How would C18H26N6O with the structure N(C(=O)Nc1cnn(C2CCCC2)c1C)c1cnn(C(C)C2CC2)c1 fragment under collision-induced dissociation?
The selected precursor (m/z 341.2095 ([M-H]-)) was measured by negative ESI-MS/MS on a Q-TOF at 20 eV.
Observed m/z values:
mass <- c(81.034, 96.057, 107.012, 108.021, 149.071, 150.104, 164.118, 176.082, 190.098, 341.211)
abundance <- c(6, 4, 4, 28, 8, 49, 31, 100, 63, 86)
assignment <- c(NA, "C4H6N3-", "C4HN3O-", "C4H2N3O-", "C8H9N2O-", "C8H12N3-", "C9H14N3-", "C9H10N3O-", "C10H12N3O-", "C18H25N6O-")
Collision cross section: 200.6
